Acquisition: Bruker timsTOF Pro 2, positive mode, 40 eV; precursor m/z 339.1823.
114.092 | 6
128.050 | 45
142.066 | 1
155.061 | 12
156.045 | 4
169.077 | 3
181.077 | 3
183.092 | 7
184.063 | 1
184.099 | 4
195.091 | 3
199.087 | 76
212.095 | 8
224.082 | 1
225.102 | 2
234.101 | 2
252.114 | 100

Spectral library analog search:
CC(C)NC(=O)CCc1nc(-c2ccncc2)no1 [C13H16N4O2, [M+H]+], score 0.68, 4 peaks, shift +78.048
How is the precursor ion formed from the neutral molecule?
[M+H]+
Which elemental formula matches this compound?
C19H22N4O2
Which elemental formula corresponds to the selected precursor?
C19H23N4O2+
RDBE:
11
Annotation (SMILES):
N#CCCN(CCN1CCOCC1)C(=O)c1nccc2ccccc12
Name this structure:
N-(2-cyanoethyl)-N-[2-(morpholin-4-yl)ethyl]isoquinoline-1-carboxamide
